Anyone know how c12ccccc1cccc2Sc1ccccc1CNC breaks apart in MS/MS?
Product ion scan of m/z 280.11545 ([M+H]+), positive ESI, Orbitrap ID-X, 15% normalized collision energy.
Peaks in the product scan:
HIGH: 249.07348 [C17H13S+]
MID: 247.05800 [C17H11S+], 280.11605 [C18H18NS+]
LOW: 216.09384
